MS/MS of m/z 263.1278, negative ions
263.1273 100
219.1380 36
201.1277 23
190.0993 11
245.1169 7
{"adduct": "[M-H]-", "candidate_formulas": "C10H21ClN4O2 (-0.9 ppm), C16H21FS (+1.0 ppm), C15H20O4 (-4.1 ppm); 6 CHNOPSFCl formulas within 5 ppm", "formula": "C15H20O4", "fragments": "219.1380 C14H19O2-, 201.1277 C14H17O-, 190.0993 C12H14O2-", "np_class": "Terpenoids > Sesquiterpenoids", "smiles": "C=C1C(=O)OC2C1C(O)CC1(C)C(O)CC=C(C)C21", "reported_from": "Anthemis carpatica", "instrument": "Orbitrap ID-X", "collision_energy": "20% (normalized)"}
